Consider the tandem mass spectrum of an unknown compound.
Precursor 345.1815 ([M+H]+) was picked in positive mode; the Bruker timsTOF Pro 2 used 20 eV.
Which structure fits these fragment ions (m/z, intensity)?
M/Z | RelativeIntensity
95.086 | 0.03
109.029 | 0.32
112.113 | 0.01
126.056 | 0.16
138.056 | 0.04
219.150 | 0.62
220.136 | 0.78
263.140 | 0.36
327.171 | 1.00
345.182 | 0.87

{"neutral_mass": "344.1736", "precursor_ion": "C19H25N2O4+", "fragments": "327.171 C19H23N2O3+; 220.136 C13H18NO2+; 219.150 C13H19N2O+", "neutral_losses": "H2O (water) to 327.171", "formula": "C19H24N2O4", "rdbe": "9", "groups": "amide; furan", "smiles": "Cc1coc(C(=O)NC2CCCCCC2NC(=O)c2cc(C)co2)c1"}
